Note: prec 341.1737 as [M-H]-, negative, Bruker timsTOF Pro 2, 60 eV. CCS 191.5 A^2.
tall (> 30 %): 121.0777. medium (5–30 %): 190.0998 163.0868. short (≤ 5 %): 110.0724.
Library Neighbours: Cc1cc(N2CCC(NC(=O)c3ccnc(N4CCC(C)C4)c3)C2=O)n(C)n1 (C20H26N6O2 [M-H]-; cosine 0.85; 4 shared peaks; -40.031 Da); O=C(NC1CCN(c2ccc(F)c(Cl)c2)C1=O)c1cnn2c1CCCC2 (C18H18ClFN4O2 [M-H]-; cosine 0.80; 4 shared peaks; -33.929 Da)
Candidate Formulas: C17H22N6O2 (+1.6 ppm), C14H26ClF3N4 (+3.4 ppm), C18H31O2PS (+8.0 ppm), C14H32ClN2O3P (-8.6 ppm); 46 CHNOPSFCl formulas within 10 ppm
Formula: C17H22N6O2
Smiles: Cc1cc(N2CCC(NC(=O)c3ccnc(N(C)C)c3)C2=O)n(C)n1
